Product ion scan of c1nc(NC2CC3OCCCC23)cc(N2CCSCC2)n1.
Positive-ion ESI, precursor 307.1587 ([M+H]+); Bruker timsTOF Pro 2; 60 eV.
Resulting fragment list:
+++ [>30%]: 77.039 [C6H5+] / 123.067 [C5H7N4+] / 149.083 [C7H9N4+] / 163.098 [C8H11N4+] / 167.039 [C6H7N4S+] / 195.070 [C8H11N4S+] / 197.086 [C8H13N4S+] / 223.102 [C10H15N4S+]
